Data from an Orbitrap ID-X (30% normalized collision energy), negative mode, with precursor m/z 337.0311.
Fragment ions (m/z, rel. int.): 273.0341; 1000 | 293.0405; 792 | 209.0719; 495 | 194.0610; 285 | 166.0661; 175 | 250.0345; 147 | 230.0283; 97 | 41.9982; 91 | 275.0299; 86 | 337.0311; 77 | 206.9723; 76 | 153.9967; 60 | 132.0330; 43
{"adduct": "[M-H]-", "fragments": "293.0405 C13H10FN2O3S-; 273.0341 C13H9N2O3S-; 250.0345 C12H9FNO2S-", "formula": "C14H11FN2O5S", "smiles": "NC(=O)c1ccccc1NS(=O)(=O)c1ccc(C(=O)O)cc1F"}
